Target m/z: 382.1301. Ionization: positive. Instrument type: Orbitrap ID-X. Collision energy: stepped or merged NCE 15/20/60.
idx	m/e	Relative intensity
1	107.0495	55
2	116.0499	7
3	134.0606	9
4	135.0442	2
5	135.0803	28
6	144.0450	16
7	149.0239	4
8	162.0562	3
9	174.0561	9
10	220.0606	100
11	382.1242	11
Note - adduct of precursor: [M+H]+
Identify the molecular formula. C21H19NO6
Molecule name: isopropyl 4-{[(8-methoxy-2-oxo-2H-chromen-3-yl)carbonyl]amino}benzoate
Best-matching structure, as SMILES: COc1cccc2cc(C(=O)Nc3ccc(C(=O)OC(C)C)cc3)c(=O)oc12
